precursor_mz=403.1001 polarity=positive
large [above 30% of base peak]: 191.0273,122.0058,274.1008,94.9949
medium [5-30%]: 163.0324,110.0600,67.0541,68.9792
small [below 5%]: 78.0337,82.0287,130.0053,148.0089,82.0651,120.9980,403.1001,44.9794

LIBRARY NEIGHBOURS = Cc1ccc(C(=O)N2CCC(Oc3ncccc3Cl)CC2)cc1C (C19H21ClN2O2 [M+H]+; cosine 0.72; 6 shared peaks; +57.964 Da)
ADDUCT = [M+H]+
NEUTRAL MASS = 402.0917
FORMULA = C19H19ClN4O2S
FRAGMENTS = 274.1008 C14H16N3OS+; 191.0273 C9H7N2OS+; 163.0324 C8H7N2S+; 110.0600 C6H8NO+; 67.0541 C5H7+
GROUPS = amide; pyridine; piperidine; thiophene; pyrazole; aryl chloride
SMILES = n1(C)nc(-c2cccs2)cc1C(=O)N1CCCC(Oc2ccncc2Cl)C1
INSTRUMENT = Orbitrap ID-X, MSn scans merged into one pseudo-MS2
COLLISION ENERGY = NCE 15/20/40/60 merged
